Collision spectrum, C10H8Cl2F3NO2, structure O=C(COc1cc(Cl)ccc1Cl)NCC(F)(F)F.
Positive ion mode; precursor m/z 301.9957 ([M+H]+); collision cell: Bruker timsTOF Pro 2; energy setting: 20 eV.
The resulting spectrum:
over 30%:
174.9719
5 to 30%:
112.0375 [C3H5F3N+], 140.0324 [C4H5F3NO+], 141.0399 [C4H6F3NO+], 301.9965 [C10H9Cl2F3NO2+]
up to 5%:
111.0004, 146.9770
CCS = 161.1
